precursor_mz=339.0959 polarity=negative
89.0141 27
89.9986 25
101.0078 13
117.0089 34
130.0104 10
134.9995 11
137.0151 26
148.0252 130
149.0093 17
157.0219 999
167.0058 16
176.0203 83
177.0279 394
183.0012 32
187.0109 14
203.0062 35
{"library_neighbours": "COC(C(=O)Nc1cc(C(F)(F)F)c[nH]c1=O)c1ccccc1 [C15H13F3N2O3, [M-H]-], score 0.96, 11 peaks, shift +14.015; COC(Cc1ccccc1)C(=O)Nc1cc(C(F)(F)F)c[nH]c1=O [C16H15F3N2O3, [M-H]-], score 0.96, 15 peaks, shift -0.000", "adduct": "[M-H]-", "formula": "C16H15F3N2O3", "fragments": "183.0012 C7HF2N2O2-, 177.0279 C6H4F3N2O-, 176.0203 C6H3F3N2O-, 157.0219 C6H3F2N2O-, 148.0252 C5H3F3N2-, 117.0089 C6HN2O-", "smiles": "CCOC(C(=O)Nc1cc(C(F)(F)F)c[nH]c1=O)c1ccccc1", "instrument": "Bruker timsTOF Pro 2", "collision_energy": "60 eV", "ccs": "179.1"}
